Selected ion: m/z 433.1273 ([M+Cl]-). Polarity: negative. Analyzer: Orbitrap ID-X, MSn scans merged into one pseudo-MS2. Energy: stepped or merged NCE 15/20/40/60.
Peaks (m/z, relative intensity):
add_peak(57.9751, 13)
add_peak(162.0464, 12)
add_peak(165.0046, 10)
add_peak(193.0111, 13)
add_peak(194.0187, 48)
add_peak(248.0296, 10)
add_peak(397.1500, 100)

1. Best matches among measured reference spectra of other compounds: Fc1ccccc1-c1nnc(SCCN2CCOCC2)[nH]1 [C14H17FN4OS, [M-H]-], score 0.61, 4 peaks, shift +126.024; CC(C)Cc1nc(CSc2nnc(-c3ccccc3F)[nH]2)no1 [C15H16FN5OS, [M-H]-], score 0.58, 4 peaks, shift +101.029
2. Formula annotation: C21H23FN4OS
3. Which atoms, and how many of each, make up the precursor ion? C21H23ClFN4OS-
4. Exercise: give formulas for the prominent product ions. 397.1500 C21H22FN4OS-; 248.0296 C11H7FN3OS-; 194.0187 C8H5FN3S-
5. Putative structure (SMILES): CC(CCc1ccccc1)NC(=O)C(C)Sc1n[nH]c(-c2ccccc2F)n1
